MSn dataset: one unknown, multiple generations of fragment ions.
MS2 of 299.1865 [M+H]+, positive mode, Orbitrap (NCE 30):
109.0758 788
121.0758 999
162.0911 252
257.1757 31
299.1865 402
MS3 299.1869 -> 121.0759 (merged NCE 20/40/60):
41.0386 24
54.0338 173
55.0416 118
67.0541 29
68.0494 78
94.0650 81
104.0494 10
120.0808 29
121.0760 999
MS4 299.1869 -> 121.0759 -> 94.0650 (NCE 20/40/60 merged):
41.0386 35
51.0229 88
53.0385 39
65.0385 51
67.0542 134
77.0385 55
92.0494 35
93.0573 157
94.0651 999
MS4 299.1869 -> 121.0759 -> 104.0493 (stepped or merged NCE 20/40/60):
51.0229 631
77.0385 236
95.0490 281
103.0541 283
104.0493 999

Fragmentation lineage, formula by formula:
C17H23N4O+ -(C10H14N2O)-> C7H9N2+ -(CHN)-> C6H8N+
C17H23N4O+ -(C10H14N2O)-> C7H9N2+ -(H3N)-> C7H6N+
Top-ranked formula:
C17H22N4O
Structure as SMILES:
CC(=O)Nc1cccc(C(C)NCc2cnc3n2CCC3)c1
